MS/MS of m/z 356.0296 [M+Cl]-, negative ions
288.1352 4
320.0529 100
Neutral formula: C13H17ClFNO3S
Identify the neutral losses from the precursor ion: ClH (hydrogen chloride) to 320.0529
Candidate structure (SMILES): O=S(=O)(Cc1ccc(F)c(Cl)c1)NC1CCCOCC1
Which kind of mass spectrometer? Orbitrap ID-X
CE: NCE 20
